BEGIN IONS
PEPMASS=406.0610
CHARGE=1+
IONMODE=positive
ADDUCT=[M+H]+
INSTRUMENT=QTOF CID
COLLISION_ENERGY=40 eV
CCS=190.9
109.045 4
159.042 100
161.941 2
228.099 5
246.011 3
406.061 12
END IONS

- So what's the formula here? C16H15ClF3N3O2S
- What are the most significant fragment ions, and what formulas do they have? 228.099 C12H13F3N+; 159.042 C8H6F3+; 109.045 C7H6F+
- How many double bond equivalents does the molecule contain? 9
- SMILES: O=C(NC1CCN(Cc2ccc(C(F)(F)F)cc2)C1)c1snc(O)c1Cl
